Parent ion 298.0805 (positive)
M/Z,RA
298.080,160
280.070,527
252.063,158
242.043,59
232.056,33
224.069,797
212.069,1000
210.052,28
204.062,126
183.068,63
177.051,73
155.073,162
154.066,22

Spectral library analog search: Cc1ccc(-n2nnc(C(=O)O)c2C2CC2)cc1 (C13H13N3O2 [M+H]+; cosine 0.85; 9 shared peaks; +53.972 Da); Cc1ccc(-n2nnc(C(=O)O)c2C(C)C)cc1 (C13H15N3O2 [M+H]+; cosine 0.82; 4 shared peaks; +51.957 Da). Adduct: [M+H]+. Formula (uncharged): C13H10F3N3O2. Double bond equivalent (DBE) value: 9. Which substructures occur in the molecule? carboxylic acid; benzene ring; trifluoromethyl. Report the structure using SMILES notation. FC(F)(F)c1cccc(-n2nnc(C(=O)O)c2C2CC2)c1. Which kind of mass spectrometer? Bruker timsTOF Pro 2. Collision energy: 20 eV. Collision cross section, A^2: 161.9.
